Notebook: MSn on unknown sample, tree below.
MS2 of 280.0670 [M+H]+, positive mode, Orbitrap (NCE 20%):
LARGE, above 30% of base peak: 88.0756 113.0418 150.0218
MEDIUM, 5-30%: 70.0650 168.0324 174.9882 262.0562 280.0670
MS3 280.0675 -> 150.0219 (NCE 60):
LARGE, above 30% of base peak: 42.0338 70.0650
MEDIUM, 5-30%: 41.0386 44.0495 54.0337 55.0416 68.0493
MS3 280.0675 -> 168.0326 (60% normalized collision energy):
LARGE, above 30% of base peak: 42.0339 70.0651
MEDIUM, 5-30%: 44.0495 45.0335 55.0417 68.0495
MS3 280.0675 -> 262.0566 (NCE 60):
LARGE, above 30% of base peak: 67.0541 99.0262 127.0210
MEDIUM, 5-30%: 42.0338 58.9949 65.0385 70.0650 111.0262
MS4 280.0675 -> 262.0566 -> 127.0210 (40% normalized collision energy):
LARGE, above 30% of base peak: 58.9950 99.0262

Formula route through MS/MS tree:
C10H18NO4S2+ -(C6H10OS)-> C4H8NO3S+
C10H18NO4S2+ -(C6H8S)-> C4H10NO4S+
C10H18NO4S2+ -(H2O)-> C10H16NO3S2+
FORMULA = C10H17NO4S2
SMILES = Cc1cc(S(=O)(=O)N(CCO)CCO)sc1C
